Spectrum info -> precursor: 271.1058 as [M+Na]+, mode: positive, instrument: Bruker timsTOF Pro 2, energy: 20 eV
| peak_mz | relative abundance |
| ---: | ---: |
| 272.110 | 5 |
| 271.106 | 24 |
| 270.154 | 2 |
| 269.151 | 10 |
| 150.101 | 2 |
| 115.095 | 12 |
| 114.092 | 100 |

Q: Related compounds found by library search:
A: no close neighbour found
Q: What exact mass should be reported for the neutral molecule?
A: 248.1161
Q: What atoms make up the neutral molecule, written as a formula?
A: C13H16N2O3
Q: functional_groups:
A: alcohol; tertiary amine; piperidine; furan
Q: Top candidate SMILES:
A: OC1CCCN(Cc2cc(-c3ccco3)on2)C1
